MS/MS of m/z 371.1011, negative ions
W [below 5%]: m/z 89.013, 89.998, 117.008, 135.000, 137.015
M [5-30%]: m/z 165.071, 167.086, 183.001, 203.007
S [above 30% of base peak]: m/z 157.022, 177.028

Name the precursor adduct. [M-H]-. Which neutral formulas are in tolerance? C20H15F3N2O2 (-0.5 ppm), C16H17N6O3P (-4.3 ppm), C13H20F3N2O5P (+5.9 ppm), C18H23ClFO3P (+7.1 ppm); 125 CHNOPSFCl formulas within 10 ppm. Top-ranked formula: C20H15F3N2O2. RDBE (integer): 13. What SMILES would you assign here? O=C(Nc1cc(C(F)(F)F)c[nH]c1=O)C(c1ccccc1)c1ccccc1. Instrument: Bruker timsTOF Pro 2. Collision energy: 60 eV. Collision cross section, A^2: 200.5.
